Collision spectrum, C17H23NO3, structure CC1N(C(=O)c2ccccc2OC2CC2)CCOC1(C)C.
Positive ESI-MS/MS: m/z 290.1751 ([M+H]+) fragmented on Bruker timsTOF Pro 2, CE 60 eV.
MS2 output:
|mass|Height|Ion|
|:---|:---|:---|
|65.039|3|C5H5+|
|77.039|36|C6H5+|
|79.055|13|C6H7+|
|84.081|6|C5H10N+|
|89.039|5|C7H5+|
|91.054|65|C7H7+|
|93.034|5|C6H5O+|
|103.054|12|C8H7+|
|105.034|7|C7H5O+|
|105.070|23|C8H9+|
|115.055|100|C9H7+|
|121.029|15|C7H5O2+|
|131.049|3|C9H7O+|
|133.028|5|C8H5O2+|
|133.064|2|C9H9O+|
CCS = 165.5
